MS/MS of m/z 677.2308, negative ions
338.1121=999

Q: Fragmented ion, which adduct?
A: [2M-H]-
Q: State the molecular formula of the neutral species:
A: C16H16F3N3O2
Q: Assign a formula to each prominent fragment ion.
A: 338.1121 C16H15F3N3O2-
Q: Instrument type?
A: Bruker timsTOF Pro 2
Q: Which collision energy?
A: 40 eV
Q: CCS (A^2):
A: 250.7
